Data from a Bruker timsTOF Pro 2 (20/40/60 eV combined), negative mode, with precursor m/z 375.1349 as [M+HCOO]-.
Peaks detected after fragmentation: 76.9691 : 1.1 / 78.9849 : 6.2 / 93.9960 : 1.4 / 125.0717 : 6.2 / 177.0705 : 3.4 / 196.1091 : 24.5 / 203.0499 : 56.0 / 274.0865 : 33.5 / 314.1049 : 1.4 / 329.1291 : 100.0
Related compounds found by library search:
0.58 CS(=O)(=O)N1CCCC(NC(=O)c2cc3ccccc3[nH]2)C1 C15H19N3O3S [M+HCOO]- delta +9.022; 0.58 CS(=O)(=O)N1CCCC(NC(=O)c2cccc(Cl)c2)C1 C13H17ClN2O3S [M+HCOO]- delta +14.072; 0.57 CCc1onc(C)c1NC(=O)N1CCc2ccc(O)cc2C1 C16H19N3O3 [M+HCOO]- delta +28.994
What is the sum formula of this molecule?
C13H22N4O4S
Fragmentation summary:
329.1291 C13H21N4O4S-; 274.0865 C10H16N3O4S-; 203.0499 C7H11N2O3S-; 196.1091 C9H14N3O2-; 177.0705 C6H13N2O2S-; 125.0717 C6H9N2O-; 78.9849 CH3O2S-
In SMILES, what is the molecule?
CCc1noc(C)c1NC(=O)NC1CCCN(S(C)(=O)=O)C1
